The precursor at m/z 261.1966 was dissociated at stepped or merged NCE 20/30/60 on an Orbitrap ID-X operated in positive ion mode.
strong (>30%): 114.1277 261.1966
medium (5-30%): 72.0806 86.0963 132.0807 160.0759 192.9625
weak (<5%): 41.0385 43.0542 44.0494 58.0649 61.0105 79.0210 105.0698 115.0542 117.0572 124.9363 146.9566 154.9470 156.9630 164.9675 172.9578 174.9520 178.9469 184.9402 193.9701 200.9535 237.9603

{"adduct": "[M+H]+", "candidate_formulas": "C16H24N2O (+1.8 ppm), C13H25FN2O2 (-2.6 ppm), C14H29O2P (-4.6 ppm)", "formula": "C16H24N2O"}
